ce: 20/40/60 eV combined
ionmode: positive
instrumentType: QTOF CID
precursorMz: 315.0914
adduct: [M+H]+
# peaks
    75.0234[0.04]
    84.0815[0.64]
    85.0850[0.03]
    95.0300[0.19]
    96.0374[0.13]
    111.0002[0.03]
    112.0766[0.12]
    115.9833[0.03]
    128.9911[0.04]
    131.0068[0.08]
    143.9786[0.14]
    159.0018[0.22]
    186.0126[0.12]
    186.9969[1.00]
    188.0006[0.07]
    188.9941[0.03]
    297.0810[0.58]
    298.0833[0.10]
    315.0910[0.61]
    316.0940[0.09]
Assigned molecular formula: C14H16ClFN2O3. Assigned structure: COc1cc(Cl)c(F)c(C(=O)NC2CCCCNC2=O)c1.
